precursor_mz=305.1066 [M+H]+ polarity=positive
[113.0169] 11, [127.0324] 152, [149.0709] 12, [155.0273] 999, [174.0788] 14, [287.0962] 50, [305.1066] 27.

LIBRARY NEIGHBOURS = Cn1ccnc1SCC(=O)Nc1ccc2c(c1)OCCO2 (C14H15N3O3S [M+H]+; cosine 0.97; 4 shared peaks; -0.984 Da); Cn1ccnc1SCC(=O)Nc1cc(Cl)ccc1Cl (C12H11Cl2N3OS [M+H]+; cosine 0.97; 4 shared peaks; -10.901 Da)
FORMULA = C14H16N4O2S
FRAGMENTS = 287.0962 C14H15N4OS+; 155.0273 C6H7N2OS+; 127.0324 C5H7N2S+
SMILES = CC(=O)Nc1ccc(NC(=O)CSc2nccn2C)cc1
INSTRUMENT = Orbitrap ID-X
COLLISION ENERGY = NCE 30%
